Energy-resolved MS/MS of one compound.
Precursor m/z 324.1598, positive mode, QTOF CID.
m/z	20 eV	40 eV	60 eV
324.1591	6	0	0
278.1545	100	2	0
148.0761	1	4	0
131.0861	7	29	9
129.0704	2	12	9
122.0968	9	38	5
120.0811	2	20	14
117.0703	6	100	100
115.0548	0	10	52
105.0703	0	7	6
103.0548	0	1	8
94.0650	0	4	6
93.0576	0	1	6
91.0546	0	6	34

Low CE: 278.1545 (C19H20NO+) most intense. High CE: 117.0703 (C9H9+) most intense.
Adduct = [M+H]+
Formula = C20H21NO3
Smiles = c1ccc(C(C)C(=O)O)cc1NC(=O)CC1CCc2ccccc21
